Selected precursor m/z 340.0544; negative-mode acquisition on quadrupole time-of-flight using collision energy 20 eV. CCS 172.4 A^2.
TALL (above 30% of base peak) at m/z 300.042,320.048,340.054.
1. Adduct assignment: [M-H]-
2. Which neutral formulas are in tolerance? C14H10F3N3O4 (-1.9 ppm), C13H8FN9S (+2.7 ppm), C10H14F2N3O6P (+8.4 ppm); 103 CHNOPSFCl formulas within 10 ppm
3. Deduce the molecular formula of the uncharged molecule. C14H10F3N3O4
4. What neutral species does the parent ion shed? FH (hydrogen fluoride) to 320.048
5. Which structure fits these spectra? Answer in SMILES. O=C(Nc1cccn(CC(F)(F)F)c1=O)c1ccc([N+](=O)[O-])cc1
